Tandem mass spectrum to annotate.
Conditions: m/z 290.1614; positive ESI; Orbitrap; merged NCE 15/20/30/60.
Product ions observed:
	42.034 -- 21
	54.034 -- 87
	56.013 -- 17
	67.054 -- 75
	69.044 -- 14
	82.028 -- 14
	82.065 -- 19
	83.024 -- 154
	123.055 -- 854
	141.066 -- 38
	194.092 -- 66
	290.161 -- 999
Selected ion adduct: [M+H]+
Exact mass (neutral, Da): 289.1539
Assign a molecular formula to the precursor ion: C14H20N5O2+
MS2 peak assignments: 123.055 C6H7N2O+; 83.024 C3H3N2O+; 54.034 C3H4N+
Any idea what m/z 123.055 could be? C6H7N2O+
Going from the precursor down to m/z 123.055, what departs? C8H13N3O
So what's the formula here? C14H19N5O2
Degrees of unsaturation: 8
Predicted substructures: amide, piperidine, pyrazole
SMILES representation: Cc1cc(C(=O)N2CCC(c3nc(C)no3)CC2)n(C)n1
